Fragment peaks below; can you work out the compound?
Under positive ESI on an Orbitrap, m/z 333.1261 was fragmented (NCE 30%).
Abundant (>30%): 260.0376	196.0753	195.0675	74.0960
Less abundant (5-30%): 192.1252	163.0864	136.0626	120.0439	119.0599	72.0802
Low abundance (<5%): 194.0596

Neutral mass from [M+H]+: 333.1261 - 1.0073 = 332.1188 Da.
Formula: C17H20N2O3S, -1.9 ppm, RDBE 9 (one of 39 candidates at 5 ppm).
Assigned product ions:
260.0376 C13H10NO3S+, loss of C4H11N
192.1252 C11H16N2O+, loss of C6H5O2S
120.0439 C7H6NO+, loss of C10H15NO2S
119.0599 C7H7N2+, loss of C10H14O3S
74.0960 C4H12N+, loss of C13H9NO3S
The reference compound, CCC(C)NC(=O)c1ccccc1NS(=O)(=O)c1ccccc1, has the formula C17H20N2O3S.
